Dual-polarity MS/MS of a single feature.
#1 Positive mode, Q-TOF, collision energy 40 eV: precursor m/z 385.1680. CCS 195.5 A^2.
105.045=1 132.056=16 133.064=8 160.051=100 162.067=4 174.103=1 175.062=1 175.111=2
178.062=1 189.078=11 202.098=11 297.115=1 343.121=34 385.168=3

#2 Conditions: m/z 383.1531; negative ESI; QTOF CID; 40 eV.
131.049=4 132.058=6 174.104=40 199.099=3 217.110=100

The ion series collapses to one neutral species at 384.1607 from 385.1680 as [M+H]+; 384.1604 from 383.1531 as [M-H]-.
Best-fit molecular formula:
C20H21FN4O3
Can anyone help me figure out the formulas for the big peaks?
from the [M+H]+ precursor, 343.121 C17H16FN4O3+; 133.064 C9H9O+; 132.056 C7H6N3+
Translate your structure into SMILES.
Cc1nc2c(cnn2C(C)C)cc1C(=O)NCC(C(=O)O)c1ccc(F)cc1
